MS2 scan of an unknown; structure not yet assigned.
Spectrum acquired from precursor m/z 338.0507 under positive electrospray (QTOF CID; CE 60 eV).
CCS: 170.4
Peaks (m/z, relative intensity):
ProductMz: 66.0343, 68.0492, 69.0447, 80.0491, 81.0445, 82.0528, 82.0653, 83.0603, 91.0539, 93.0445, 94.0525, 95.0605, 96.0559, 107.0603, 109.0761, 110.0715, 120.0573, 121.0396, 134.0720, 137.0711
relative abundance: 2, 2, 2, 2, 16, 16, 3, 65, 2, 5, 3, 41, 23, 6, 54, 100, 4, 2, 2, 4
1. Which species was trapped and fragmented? [M+H]+
2. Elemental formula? C14H16BrN3O2
3. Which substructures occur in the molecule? amide, benzene ring, pyrazole, aryl bromide
4. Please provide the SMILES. CC(Oc1ccccc1Br)C(=O)NCc1ccnn1C
